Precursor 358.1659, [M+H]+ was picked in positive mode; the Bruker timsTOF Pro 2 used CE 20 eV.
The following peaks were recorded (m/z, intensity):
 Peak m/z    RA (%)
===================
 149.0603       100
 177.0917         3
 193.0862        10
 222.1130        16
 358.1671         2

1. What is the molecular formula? C20H23NO5
2. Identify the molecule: N-[(2,3-dihydro-1,4-benzodioxin-6-yl)methyl]-3-(3,5-dimethoxyphenyl)propanamide
3. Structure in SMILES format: COc1cc(CCC(=O)NCc2ccc3c(c2)OCCO3)cc(OC)c1
